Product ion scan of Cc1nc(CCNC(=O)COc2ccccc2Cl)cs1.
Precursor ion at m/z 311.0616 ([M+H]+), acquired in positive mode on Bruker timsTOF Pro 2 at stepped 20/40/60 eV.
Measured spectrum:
311.0622,1.00(C14H16ClN2O2S+) 126.0380,0.61(C6H8NS+) 85.0115,0.24 125.0304,0.17(C6H7NS+) 111.0003,0.07(C6H4Cl+) 84.0038,0.07 184.0671,0.06(C8H12N2OS+)
